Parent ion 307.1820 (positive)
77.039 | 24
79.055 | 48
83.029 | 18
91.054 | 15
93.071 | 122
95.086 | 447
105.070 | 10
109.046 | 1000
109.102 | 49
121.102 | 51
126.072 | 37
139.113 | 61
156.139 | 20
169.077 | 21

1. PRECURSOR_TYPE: [M+H]+
2. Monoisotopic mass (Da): 306.1744
3. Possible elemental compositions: C17H23FN2O2 (+1.2 ppm), C20H22N2O (+4.9 ppm), C17H26N2OS (-6.1 ppm), C15H22F4N2 (+9.2 ppm); 18 CHNOPSFCl formulas within 10 ppm
4. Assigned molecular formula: C17H23FN2O2
5. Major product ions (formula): 139.113 C9H15O+, 109.102 C8H13+, 109.046 C7H6F+, 95.086 C7H11+, 79.055 C6H7+
6. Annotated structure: O=C(NCc1ccccc1F)NC1CCCC12CCOCC2
7. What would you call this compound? 1-[(2-fluorophenyl)methyl]-3-{8-oxaspiro[4.5]decan-1-yl}urea
8. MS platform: Bruker timsTOF Pro 2
9. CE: 40 eV
10. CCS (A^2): 167.0
